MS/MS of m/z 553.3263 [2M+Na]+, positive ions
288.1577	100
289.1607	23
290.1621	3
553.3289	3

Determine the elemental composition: C15H23NO3
Interpreted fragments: 288.1577 C15H23NNaO3+
Which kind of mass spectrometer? Bruker timsTOF Pro 2
CE: 20 eV
CCS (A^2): 241.4
